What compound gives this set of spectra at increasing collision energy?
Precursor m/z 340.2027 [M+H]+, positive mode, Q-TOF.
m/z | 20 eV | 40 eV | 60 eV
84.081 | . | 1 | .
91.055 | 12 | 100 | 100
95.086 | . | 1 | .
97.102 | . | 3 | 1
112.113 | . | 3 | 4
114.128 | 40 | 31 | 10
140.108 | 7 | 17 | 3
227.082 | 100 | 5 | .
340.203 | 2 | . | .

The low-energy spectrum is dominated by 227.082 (C13H11N2O2+), the high-energy spectrum by 91.055 (C7H7+).
Question: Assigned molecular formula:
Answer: C20H25N3O2
Question: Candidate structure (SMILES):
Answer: c1(Cn2cccc(NC(=O)N3CCCCC3CC)c2=O)ccccc1
